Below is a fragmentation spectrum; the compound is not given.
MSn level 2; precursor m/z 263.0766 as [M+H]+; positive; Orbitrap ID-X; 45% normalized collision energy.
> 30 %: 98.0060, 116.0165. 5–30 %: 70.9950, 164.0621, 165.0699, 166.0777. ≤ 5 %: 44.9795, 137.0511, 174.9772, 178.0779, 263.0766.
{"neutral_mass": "262.0688", "precursor_ion": "C12H12FN4S+", "fragments": "166.0777 C8H9FN3+, 165.0699 C8H8FN3+, 164.0621 C8H7FN3+, 98.0060 C4H4NS+", "formula": "C12H11FN4S", "rdbe": "9", "groups": "benzene ring; imidazole; thiazole; aryl fluoride", "smiles": "c12nc(NCc3cscn3)n(C)c1cccc2F"}
